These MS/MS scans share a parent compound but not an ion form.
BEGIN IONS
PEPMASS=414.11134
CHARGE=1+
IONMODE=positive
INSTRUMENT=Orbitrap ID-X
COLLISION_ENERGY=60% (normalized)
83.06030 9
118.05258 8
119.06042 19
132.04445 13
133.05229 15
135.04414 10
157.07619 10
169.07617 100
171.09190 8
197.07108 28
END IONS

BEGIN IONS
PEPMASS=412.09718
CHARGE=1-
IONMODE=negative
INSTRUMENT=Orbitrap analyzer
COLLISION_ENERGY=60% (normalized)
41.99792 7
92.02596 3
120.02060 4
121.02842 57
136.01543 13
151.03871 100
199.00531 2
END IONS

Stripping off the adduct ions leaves 413.1041 from 414.11134 as [M+H]+, 413.1045 from 412.09718 as [M-H]-.
FORMULA	C20H19N3O5S
FRAGMENTS	from the [M+H]+ precursor, 197.07108 C12H9N2O+; 169.07617 C11H9N2+; 157.07619 C10H9N2+; 135.04414 C8H7O2+; 83.06030 C4H7N2+
SMILES	COC(=O)c1ccc(S(=O)(=O)Nc2ccccc2Cc2nc(C3CC3)no2)cc1
